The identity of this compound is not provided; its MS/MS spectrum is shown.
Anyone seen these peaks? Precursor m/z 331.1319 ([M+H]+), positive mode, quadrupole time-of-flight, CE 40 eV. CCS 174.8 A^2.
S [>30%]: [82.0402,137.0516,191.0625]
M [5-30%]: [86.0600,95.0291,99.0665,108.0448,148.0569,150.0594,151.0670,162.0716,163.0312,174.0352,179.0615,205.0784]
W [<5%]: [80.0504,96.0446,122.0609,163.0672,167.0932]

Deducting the [M+H]+ adduct from the precursor gives 331.1319 - 1.0073 = 330.1246 Da.
My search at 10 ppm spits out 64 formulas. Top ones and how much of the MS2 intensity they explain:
C12H16F2N6O3 -1.7 ppm, 96%
C15H15FN6O2 +1.7 ppm, 100%
C13H20FN4O3P -3.3 ppm, 96%
C10H16ClFN10 +4.3 ppm, 97%
Assigned: C15H15FN6O2; ppm error +1.7; rings + double bonds 11.
Given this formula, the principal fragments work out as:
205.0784 C11H10FN2O+, loss of C4H6N4O
191.0625 C10H8FN2O+, loss of C5H8N4O
174.0352 C10H5FNO+, loss of C5H11N5O
163.0312 C8H4FN2O+, loss of C7H12N4O
151.0670 C8H8FN2+, loss of C7H8N4O2
137.0516 C7H6FN2+, loss of C8H10N4O2
99.0665 C3H7N4+, loss of C12H9FN2O2
95.0291 C6H4F+, loss of C9H12N6O2
82.0402 C3H4N3+, loss of C12H12FN3O2
Substructures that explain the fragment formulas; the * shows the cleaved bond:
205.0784 *CCCc1nc(-c2ccc(F)cc2)no1
191.0625 *CCc1nc(-c2ccc(F)cc2)no1
163.0312 *c1nc(-c2ccc(F)cc2)no1
99.0665 *NCc1c[nH]nn1
These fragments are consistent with 4-[3-(4-fluorophenyl)-1,2,4-oxadiazol-5-yl]-N-[(1H-1,2,3-triazol-4-yl)methyl]butanamide, C15H15FN6O2 (C(=O)(CCCc1nc(-c2ccc(F)cc2)no1)NCc1c[nH]nn1).
